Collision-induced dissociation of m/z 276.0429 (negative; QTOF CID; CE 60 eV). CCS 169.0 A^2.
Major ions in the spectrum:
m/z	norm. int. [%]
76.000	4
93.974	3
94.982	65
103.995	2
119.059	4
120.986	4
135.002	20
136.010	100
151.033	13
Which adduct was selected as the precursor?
[M-H]-
Which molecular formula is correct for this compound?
C10H10F3N3OS
What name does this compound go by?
1,3-dimethyl-N-(2,2,2-trifluoroethyl)-1H-thieno[2,3-c]pyrazole-5-carboxamide
Compound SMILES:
Cc1nn(C)c2sc(C(=O)NCC(F)(F)F)cc12
